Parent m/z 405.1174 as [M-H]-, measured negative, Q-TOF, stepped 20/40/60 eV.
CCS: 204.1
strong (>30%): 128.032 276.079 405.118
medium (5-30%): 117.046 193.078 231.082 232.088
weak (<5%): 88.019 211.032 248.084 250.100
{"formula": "C22H16F2N4O2", "smiles": "O=C(CNC(=O)c1ccc(-n2cnc3ccccc32)cc1)Nc1ccc(F)c(F)c1"}
